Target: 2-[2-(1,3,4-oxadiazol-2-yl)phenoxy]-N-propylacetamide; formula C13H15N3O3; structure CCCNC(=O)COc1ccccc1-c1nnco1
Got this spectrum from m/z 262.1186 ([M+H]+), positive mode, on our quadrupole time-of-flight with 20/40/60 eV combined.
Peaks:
    65.0391, 3
    91.0545, 2
    93.0340, 8
    121.0290, 61
    132.0450, 4
    175.0509, 100
    203.0458, 31
    262.1191, 6
Collision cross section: 156.3
